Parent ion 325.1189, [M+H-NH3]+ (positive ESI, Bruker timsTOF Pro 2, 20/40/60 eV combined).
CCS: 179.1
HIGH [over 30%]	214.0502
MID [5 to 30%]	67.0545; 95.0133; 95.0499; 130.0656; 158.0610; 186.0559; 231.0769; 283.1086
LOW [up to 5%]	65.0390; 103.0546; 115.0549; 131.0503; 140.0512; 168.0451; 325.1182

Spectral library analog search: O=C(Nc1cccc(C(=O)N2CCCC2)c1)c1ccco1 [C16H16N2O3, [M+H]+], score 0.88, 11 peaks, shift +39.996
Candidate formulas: C13H22F3N3O2S (-0.9 ppm), C18H19N3O4 (+1.8 ppm), C10H20F5N3O4 (+2.3 ppm), C17H24ClNO4 (-3.6 ppm); 55 CHNOPSFCl formulas within 10 ppm
Proposed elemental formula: C18H19N3O4
Note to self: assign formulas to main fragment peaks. 283.1086 C16H15N2O3+, 231.0769 C12H11N2O3+, 214.0502 C12H8NO3+, 186.0559 C11H8NO2+, 158.0610 C10H8NO+, 95.0499 C6H7O+, 95.0133 C5H3O2+, 67.0545 C5H7+
Functional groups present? amide, benzene ring, furan
Structure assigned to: N-{3-[(2-carbamoyl-1-cyclopropylethyl)carbamoyl]phenyl}furan-2-carboxamide
Report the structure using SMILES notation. NC(=O)CC(NC(=O)c1cccc(NC(=O)c2ccco2)c1)C1CC1
